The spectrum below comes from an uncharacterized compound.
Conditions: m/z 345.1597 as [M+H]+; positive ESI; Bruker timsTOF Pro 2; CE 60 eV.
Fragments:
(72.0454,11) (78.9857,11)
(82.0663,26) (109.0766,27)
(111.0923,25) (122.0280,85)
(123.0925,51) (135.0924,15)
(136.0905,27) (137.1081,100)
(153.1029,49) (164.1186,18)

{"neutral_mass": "344.1518", "precursor_ion": "C14H25N4O4S+", "fragments": "164.1186 C9H14N3+; 153.1029 C8H13N2O+; 137.1081 C8H13N2+; 123.0925 C7H11N2+; 122.0280 C3H8NO2S+; 111.0923 C6H11N2+; 109.0766 C6H9N2+; 82.0663 C5H8N+", "formula": "C14H24N4O4S", "rdbe": "5", "groups": "amide; sulfonamide; morpholine; pyrazole", "smiles": "Cc1nn(C)c(C)c1C1COCCN1C(=O)CN(C)S(C)(=O)=O"}
